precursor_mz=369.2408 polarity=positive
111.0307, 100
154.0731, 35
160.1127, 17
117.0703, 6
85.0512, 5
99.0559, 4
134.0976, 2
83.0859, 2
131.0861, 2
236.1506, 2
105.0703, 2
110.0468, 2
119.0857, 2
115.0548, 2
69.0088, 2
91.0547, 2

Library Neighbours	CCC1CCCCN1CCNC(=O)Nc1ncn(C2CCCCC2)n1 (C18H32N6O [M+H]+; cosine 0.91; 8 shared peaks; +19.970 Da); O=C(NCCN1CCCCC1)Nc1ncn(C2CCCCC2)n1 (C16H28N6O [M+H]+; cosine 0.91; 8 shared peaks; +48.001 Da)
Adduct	[M+H]+
Candidate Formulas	C18H37ClO5 (+1.6 ppm), C18H33N4O2P (-1.6 ppm), C20H28N6O (+2.9 ppm), C16H33FN2O6 (+3.4 ppm), C22H34F2S (-3.8 ppm); 34 CHNOPSFCl formulas within 10 ppm
Formula	C20H28N6O
Fragments	160.1127 C11H14N+, 154.0731 C5H8N5O+, 111.0307 C3H3N4O+
Groups	tertiary amine; urea; benzene ring
Smiles	C1CCCCC1n1cnc(NC(=O)NCCN2CCc3ccccc3C2)n1
Instrument	Bruker timsTOF Pro 2
Collision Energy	60 eV
Ccs	201.1
